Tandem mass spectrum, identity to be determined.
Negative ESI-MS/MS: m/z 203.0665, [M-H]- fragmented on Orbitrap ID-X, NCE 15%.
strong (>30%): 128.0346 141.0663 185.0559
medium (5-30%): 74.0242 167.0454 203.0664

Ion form [M-H]-; neutral M computed as 203.0665 + 1.0073 = 204.0738.
Considering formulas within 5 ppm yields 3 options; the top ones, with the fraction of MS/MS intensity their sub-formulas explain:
C10H17ClS -0.8 ppm, 0%
C8H13FN2OS +2.5 ppm, 0%
C7H12N2O5 -4.1 ppm, 98%
C7H12N2O5 explains m/z 185.0559 as C7H9N2O4-, a fragment for which C10H17ClS has no subformula.
Scoring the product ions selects C7H12N2O5 (mass error -4.1 ppm, RDBE 3).
Candidate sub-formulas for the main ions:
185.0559 C7H9N2O4-, loss of water (H2O)
167.0454 C7H7N2O3-, loss of two waters (H4O2)
141.0663 C6H9N2O2-, loss of CH2O3
128.0346 C5H6NO3-, loss of glycine (C2H5NO2)
74.0242 C2H4NO2-, loss of pyroglutamic acid (C5H7NO3); glycinate
Fragment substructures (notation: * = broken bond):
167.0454 *C(=O)CNC(=O)CCC(N)C(*)=O
Biosynthetic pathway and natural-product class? Amino acids and Peptides; Small peptides; Dipeptides
Occurs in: Dietes robinsoniana, Dietes iridioides, Dietes bicolor, Agaricus bisporus
Best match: gamma-Glu-Gly (C7H12N2O5), SMILES NC(CCC(=O)NCC(=O)O)C(=O)O
